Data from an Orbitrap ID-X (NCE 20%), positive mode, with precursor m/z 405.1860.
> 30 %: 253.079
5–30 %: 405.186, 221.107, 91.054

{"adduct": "[M+H]+", "formula": "C22H24N6S", "fragments": "253.079 C15H13N2S+, 221.107 C15H13N2+, 91.054 C7H7+", "diagnostic_ions": "91.054 = benzyl/tropylium", "groups": "thioether, benzene ring, imidazole", "smiles": "c1ccc(Cn2c(CSc3nnnn3C3CCCCC3)nc3ccccc32)cc1"}
